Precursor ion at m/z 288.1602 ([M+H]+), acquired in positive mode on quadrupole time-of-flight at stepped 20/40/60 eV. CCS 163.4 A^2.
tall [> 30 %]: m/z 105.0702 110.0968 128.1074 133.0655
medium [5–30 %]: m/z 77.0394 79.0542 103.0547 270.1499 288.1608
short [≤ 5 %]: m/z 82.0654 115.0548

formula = C17H21NO3
fragments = 133.0655 C9H9O+; 110.0968 C7H12N+; 105.0702 C8H9+
groups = amide; phenol; alcohol; benzene ring; piperidine
smiles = C1CCC2CC2(CO)N1C(=O)C1CCc2cccc(O)c21
